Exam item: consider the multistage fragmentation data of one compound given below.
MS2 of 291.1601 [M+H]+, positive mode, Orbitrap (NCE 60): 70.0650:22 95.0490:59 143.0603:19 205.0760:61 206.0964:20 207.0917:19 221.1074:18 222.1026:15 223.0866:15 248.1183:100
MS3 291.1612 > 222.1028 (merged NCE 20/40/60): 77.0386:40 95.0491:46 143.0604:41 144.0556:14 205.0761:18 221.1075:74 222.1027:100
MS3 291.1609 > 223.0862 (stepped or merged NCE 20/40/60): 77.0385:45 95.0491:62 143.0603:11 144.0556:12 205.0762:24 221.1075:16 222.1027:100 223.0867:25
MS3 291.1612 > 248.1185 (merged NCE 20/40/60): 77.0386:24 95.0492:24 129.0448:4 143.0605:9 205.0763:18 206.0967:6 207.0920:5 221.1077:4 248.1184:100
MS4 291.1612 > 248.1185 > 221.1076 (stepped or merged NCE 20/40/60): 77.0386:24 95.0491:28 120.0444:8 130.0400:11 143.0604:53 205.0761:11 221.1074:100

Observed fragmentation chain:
C18H19N4+ -(C4H7N)-> C14H12N3+
C18H19N4+ -(C2H5N)-> C16H14N3+ -(CHN)-> C15H13N2+
Formula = C18H18N4
Smiles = c1ccc(-c2nc(N3CCNCC3)nc3ccccc23)cc1
Name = 4-phenyl-2-(piperazin-1-yl)quinazoline
